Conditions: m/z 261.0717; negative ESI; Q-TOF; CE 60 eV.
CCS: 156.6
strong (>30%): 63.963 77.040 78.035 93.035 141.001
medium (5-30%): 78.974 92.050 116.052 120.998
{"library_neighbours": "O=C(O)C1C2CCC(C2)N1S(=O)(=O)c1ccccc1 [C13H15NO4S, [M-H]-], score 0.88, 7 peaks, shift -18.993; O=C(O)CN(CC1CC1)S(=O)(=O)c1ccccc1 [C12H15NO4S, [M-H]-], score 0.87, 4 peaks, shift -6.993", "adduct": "[M-H]-", "formula": "C13H14N2O2S", "fragments": "141.001 C6H5O2S-, 120.998 C6H3NS-, 92.050 C6H6N-, 78.974 HNO2S-, 78.035 C5H4N-, 77.040 C6H5-, 63.963 O2S-", "groups": "sulfonamide, benzene ring, pyridine", "name": "N-[1-(pyridin-3-yl)ethyl]benzenesulfonamide", "smiles": "CC(NS(=O)(=O)c1ccccc1)c1cccnc1"}
